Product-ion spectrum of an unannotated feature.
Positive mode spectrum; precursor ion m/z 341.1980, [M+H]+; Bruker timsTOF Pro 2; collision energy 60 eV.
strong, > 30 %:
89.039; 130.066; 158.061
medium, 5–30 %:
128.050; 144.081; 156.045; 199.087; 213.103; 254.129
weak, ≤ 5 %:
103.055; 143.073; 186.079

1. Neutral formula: C19H24N4O2
2. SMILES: Cn1c(C(=O)N(CCC#N)CCN2CCOCC2)cc2ccccc21
